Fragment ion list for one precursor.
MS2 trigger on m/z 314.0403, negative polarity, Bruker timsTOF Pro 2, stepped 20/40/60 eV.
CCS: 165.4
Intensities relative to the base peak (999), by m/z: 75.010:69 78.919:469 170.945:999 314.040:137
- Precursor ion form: [M-H]-
- Neutral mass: 315.0470
- Write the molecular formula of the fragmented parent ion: C13H17BrNO3-
- Fragment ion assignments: 170.945 C6H4BrO-; 78.919 Br-
- Assign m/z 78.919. Br-
- Loss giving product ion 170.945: C7H13NO2
- Which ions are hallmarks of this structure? 78.919 = bromide
- Molecular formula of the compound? C13H18BrNO3
- What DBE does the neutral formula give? 5
- Contained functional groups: amide, alcohol, benzene ring, aryl bromide
- Structure, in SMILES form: CCC(C)(CO)NC(=O)COc1ccc(Br)cc1
- What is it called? 2-(4-bromophenoxy)-N-(1-hydroxy-2-methylbutan-2-yl)acetamide
